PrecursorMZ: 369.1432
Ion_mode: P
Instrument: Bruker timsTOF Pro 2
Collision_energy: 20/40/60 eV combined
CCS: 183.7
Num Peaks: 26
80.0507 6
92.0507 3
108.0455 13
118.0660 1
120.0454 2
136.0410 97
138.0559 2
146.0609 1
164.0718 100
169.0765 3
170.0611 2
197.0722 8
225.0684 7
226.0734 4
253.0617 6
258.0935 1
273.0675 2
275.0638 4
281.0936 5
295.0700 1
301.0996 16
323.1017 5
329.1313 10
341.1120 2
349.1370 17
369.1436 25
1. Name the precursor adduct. [M+H]+
2. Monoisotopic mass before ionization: 368.1348
3. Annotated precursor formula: C18H20F3N2O3+
4. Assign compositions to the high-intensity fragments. 349.1370 C18H19F2N2O3+, 329.1313 C18H18FN2O3+, 323.1017 C16H14F3N2O2+, 301.0996 C16H14FN2O3+, 281.0936 C16H13N2O3+
5. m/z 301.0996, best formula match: C16H14FN2O3+
6. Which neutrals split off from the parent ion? FH (hydrogen fluoride) to 349.1370, C2H6O (ethanol) to 323.1017
7. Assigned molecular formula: C18H19F3N2O3
8. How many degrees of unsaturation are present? 9
9. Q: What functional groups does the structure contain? amide, benzene ring, pyridine, trifluoromethyl
10. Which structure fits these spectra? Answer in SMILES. CCOc1ccc(NC(=O)c2ccc(C)nc2OCC)c(C(F)(F)F)c1
11. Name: 2-ethoxy-N-[4-ethoxy-2-(trifluoromethyl)phenyl]-6-methylpyridine-3-carboxamide
